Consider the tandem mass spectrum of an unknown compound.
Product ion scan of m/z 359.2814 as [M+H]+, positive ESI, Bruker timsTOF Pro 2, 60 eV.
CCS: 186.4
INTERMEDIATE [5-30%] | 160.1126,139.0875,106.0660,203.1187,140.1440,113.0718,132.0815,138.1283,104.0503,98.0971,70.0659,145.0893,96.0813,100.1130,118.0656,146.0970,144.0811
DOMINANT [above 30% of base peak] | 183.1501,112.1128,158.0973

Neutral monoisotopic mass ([M+H]+): 359.2814 - 1.0073 = 358.2741 Da
Candidate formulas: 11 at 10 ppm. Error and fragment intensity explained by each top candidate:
C18H35FN4O2 -0.8 ppm, 61%
C19H39N2O2P -2.2 ppm, 61%
C21H34N4O +2.4 ppm, 100%
Selected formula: C21H34N4O (error +2.4 ppm, RDBE 7).
Fragment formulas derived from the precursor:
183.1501 C10H19N2O+, loss of C11H16N2
160.1126 C11H14N+, loss of C10H21N3O
158.0973 C11H12N+, loss of C10H23N3O
139.0875 C7H11N2O+, loss of C14H24N2
112.1128 C7H14N+, loss of C14H21N3O
Interpreted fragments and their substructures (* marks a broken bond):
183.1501 *C(=O)NCCCN1CCC(C)CC1
160.1126 *CC1CCN(c2ccccc2)C1
158.0973 *CC1CCN(c2ccccc2)C1
112.1128 *CN1CCC(C)CC1
The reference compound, CC1CCN(CCCNC(=O)NCC2CCN(c3ccccc3)C2)CC1, has the formula C21H34N4O.
